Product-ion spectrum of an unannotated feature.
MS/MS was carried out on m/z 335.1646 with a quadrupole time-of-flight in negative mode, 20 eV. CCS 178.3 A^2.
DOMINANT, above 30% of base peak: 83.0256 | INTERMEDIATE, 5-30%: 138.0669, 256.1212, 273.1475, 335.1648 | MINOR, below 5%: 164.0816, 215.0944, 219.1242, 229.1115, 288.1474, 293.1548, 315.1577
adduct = [M-H]-
neutral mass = 336.1710
precursor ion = C15H20FN6O2-
fragments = 293.1548 C13H18FN6O-; 273.1475 C13H17N6O-; 138.0669 C6H8N3O-; 83.0256 C3H3N2O-
formula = C15H21FN6O2
smiles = CCc1cc(C(=O)NCC2CC(F)CN2Cc2noc(C)n2)[nH]n1
